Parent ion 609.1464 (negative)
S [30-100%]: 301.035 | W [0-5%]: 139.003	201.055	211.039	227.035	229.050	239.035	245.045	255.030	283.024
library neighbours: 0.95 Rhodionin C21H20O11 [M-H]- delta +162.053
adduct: [M-H]-
candidate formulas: C27H30O16 (+0.5 ppm), C25H29ClF2N8O2S2 (+4.1 ppm), C27H26F4N4O6S (+4.5 ppm); 507 CHNOPSFCl formulas within 5 ppm
formula: C27H30O16
fragments: 301.035 C15H9O7-
rdbe: 13
class: Phenylpropanoids and polyketides > Flavonoids
np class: Shikimates and Phenylpropanoids > Flavonoids
smiles: CC1OC(Oc2cc(O)c3c(=O)c(O)c(-c4ccc(O)cc4)oc3c2O)C(O)C(OC2OC(CO)C(O)C(O)C2O)C1O
name: Rhodiosin
instrument: Orbitrap ID-X
collision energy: 60% (normalized)
